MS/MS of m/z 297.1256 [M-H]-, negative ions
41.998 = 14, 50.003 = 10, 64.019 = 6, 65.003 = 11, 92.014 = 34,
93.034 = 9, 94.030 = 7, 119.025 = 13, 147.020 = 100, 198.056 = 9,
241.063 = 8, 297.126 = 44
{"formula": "C17H18N2O3", "fragments": "241.063 C13H9N2O3-; 147.020 C7H3N2O2-; 119.025 C6H3N2O-; 94.030 C5H4NO-; 93.034 C6H5O-; 92.014 C5H2NO-; 50.003 C3N-; 41.998 CNO-", "diagnostic_ions": "41.998 = cyanate", "groups": "amide, benzene ring, pyridine", "smiles": "CC1(C)CC(NC(=O)c2cc[nH]c(=O)c2)c2ccccc2O1", "instrument": "Orbitrap ID-X, MSn scans merged into one pseudo-MS2", "collision_energy": "NCE 20/40/45/60 merged"}
